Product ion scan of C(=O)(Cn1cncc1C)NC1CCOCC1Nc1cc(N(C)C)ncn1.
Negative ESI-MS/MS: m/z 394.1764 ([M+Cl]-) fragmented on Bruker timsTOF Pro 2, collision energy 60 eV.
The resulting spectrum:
medium (5-30%) | 163.099 [C8H11N4-] 204.085 262.132 [C12H16N5O2-]
strong (30-100%) | 136.088 [C7H10N3-] 137.081 [C6H9N4-] 236.152 [C11H18N5O-]
